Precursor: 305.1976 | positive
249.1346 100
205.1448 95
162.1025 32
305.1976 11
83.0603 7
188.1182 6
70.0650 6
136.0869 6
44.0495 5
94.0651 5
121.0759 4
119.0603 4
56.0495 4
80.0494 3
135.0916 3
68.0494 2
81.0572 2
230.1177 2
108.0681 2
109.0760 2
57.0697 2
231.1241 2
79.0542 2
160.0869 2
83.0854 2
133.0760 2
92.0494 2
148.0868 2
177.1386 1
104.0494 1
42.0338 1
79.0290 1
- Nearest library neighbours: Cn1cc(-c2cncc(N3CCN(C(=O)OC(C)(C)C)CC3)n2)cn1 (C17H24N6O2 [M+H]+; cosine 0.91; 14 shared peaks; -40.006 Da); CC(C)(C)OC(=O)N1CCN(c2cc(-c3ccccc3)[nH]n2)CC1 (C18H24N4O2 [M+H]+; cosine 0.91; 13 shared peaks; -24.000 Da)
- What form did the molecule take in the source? [M+H]+
- Neutral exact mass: 304.1899
- Anyone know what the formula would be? C16H24N4O2
- Canonical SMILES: CC(C)(C)OC(=O)N1CCN(c2ccc(C3CC3)nn2)CC1
- Instrument: Orbitrap ID-X, MSn scans merged into one pseudo-MS2
- Energy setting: merged NCE 20/30/40/60
